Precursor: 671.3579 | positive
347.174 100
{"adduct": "[2M+Na]+", "formula": "C20H24N2O2", "rdbe": "10", "instrument": "Bruker timsTOF Pro 2", "collision_energy": "stepped 20/40/60 eV", "ccs": "281.9"}
